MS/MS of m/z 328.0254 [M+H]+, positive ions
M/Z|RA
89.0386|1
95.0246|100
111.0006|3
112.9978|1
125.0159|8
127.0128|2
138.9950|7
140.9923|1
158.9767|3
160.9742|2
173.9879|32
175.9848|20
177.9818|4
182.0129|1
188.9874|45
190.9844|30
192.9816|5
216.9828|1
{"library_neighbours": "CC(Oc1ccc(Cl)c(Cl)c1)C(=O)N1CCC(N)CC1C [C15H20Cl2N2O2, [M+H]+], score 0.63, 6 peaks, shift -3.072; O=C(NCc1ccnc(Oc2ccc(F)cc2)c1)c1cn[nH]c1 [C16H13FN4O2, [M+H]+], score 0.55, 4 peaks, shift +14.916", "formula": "C13H11Cl2N3O3", "smiles": "Clc1ccc(C(NC(=O)c2cc[nH]n2)C(=O)OC)c(Cl)c1", "instrument": "Bruker timsTOF Pro 2", "collision_energy": "40 eV", "ccs": "168.4"}
